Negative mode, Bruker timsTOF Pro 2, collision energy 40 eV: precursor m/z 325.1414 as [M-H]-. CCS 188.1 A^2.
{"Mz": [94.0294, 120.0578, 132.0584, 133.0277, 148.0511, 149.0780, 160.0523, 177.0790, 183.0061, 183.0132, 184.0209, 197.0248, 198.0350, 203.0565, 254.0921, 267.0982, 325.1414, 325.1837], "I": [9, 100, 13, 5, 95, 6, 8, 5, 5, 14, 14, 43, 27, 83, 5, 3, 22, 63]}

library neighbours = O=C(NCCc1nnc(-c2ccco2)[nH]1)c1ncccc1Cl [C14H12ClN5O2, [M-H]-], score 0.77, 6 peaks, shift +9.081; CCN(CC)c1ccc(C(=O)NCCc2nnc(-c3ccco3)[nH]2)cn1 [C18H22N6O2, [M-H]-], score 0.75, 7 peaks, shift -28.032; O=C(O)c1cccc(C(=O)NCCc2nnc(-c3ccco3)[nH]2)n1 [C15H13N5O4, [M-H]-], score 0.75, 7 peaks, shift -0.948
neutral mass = 326.1491
formula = C16H18N6O2
fragments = 203.0565 C9H7N4O2-; 160.0523 C8H6N3O-; 148.0511 C7H6N3O-; 132.0584 C7H6N3-; 120.0578 C6H6N3-
smiles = CN(C)c1ncccc1C(=O)NCCc1nnc(-c2ccco2)[nH]1
